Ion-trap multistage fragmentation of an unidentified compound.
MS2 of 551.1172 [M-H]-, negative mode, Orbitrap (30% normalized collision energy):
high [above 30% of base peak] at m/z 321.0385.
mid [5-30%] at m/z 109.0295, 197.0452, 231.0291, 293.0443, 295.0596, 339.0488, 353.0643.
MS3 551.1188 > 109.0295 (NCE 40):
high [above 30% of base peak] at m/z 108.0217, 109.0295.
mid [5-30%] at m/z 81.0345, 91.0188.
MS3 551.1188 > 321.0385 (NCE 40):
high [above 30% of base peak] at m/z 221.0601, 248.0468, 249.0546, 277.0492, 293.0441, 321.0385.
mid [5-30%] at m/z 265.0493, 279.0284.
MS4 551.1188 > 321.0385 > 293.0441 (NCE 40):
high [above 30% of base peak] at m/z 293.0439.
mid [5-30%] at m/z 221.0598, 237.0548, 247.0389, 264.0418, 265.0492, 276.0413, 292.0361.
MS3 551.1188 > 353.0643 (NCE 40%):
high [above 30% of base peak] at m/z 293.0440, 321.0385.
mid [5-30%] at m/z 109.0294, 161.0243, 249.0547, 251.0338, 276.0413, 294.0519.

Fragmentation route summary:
C28H23O12- -(C22H18O10)-> C6H5O2-
C28H23O12- -(C10H14O6)-> C18H9O6- -(CO)-> C17H9O5-
C28H23O12- -(C9H10O5)-> C19H13O7-
formula: C28H24O12
np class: Shikimates and Phenylpropanoids; Lignans
smiles: COC(=O)C1c2c(C=CC(=O)OC(Cc3ccc(O)c(O)c3)C(=O)O)ccc(O)c2OC1c1ccc(O)c(O)c1
name: Monomethyl lithospermate
reported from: Salvia miltiorrhiza, Lithospermum erythrorhizon
